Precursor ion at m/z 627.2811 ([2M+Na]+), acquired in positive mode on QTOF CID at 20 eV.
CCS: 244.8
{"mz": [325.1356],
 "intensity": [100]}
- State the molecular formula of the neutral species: C17H22N2OS
